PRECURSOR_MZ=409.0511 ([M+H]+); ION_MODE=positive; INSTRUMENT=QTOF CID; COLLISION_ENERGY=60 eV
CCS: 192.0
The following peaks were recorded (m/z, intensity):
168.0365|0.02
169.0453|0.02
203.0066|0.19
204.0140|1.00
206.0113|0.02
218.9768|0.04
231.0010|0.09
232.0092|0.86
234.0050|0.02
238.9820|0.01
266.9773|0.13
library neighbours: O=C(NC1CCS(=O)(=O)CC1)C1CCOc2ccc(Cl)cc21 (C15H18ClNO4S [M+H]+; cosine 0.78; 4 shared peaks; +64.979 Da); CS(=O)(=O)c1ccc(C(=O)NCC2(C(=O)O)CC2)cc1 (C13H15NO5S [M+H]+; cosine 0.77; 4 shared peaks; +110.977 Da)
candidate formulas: C19H15Cl2FN2O3 (-1.4 ppm), C12H20Cl2F5O3P (-2.2 ppm), C11H12F4N2O10 (+2.5 ppm), C26H7F3O2 (+9.8 ppm); 274 CHNOPSFCl formulas within 10 ppm
formula: C19H15Cl2FN2O3
fragments: 266.9773 C13H6Cl2FO+; 231.0010 C13H5ClFO+; 218.9768 C12H5Cl2+; 204.0140 C12H6ClF+; 203.0066 C12H5ClF+
smiles: O=C(NCCN1C(=O)CCC1=O)c1ccc(F)cc1-c1ccc(Cl)c(Cl)c1
